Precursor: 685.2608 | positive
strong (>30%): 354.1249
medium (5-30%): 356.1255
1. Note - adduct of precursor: [2M+Na]+
2. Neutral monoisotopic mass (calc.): 331.1354
3. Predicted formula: C17H21N3O2S
4. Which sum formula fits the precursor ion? C34H42N6NaO4S2+
5. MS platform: Bruker timsTOF Pro 2
6. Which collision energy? 20 eV
7. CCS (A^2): 266.2
